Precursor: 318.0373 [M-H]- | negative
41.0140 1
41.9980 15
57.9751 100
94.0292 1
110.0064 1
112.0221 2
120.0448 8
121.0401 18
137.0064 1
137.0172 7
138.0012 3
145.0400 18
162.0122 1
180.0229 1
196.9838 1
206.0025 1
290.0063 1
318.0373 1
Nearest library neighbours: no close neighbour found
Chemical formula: C14H13N3O2S2
Key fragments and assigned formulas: 120.0448 C7H6NO-; 57.9751 CNS-; 41.9980 CNO-
Anyone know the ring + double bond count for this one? 10
Structure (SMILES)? Cc1cc(C(N)=O)c(NC(=S)NC(=O)c2ccccc2)s1
Instrument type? Orbitrap ID-X
Collision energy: NCE 60%
